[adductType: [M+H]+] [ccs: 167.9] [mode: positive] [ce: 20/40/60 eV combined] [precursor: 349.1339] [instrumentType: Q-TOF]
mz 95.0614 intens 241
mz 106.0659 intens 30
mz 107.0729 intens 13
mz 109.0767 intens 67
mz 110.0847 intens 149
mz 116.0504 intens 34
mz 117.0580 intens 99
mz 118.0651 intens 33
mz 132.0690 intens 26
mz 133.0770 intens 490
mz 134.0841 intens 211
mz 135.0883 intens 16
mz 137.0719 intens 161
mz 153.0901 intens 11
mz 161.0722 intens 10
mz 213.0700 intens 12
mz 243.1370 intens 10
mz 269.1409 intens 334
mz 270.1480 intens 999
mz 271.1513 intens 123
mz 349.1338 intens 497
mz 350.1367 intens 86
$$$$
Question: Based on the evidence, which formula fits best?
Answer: C16H20N4O3S
Question: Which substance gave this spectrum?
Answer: N-(1-methanesulfonyl-2,3-dihydro-1H-indol-4-yl)-3-(1-methyl-1H-pyrazol-4-yl)propanamide
Question: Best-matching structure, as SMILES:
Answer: Cn1cc(CCC(=O)Nc2cccc3c2CCN3S(C)(=O)=O)cn1
